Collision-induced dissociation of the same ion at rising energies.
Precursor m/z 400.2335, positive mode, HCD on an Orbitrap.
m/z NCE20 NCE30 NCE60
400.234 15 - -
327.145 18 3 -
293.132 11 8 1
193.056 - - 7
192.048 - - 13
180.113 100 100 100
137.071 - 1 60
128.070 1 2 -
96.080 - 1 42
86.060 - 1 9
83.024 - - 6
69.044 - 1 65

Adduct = [M+H]+
Fragments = 327.145 C17H19N4O3+, 180.113 C9H14N3O+, 137.071 C7H9N2O+, 96.080 C6H10N+, 69.044 C3H5N2+
Formula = C21H29N5O3
Smiles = C1CC(c2nc(C)no2)CCN1CC(=O)Nc1ccccc1C(=O)NCC(C)C
